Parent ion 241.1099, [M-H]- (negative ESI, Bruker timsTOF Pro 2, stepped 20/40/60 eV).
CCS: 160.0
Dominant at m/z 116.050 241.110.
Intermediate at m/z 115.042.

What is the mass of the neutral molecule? 242.1168. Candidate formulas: C13H14N4O (+1.7 ppm), C13H22S2 (+3.7 ppm), C11H19N2O2P (-5.1 ppm), C12H19ClN2O (-5.8 ppm), C7H16F2N4O3 (-7.7 ppm); 12 CHNOPSFCl formulas within 10 ppm. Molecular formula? C13H14N4O. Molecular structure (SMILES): c1ccccc1-c1[nH]nnc1C(=O)NCC1CC1.
